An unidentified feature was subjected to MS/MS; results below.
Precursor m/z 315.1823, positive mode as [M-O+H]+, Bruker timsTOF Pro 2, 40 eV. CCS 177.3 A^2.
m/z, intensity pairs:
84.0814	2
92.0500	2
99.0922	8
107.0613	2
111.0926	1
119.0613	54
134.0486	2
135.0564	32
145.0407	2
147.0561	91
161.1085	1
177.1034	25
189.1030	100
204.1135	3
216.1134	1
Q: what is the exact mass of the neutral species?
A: 330.1692
Q: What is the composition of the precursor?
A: C17H23N4O2+
Q: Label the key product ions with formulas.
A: 189.1030 C11H13N2O+; 147.0561 C8H7N2O+; 119.0613 C7H7N2+
Q: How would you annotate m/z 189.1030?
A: C11H13N2O+
Q: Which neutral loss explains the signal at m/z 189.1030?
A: C6H10N2O
Q: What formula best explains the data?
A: C17H22N4O3
Q: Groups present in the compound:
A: amide, pyridine, pyrazole
Q: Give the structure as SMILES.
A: CC1Cc2c(nn(C)c2C(=O)NCCn2ccccc2=O)C(C)O1
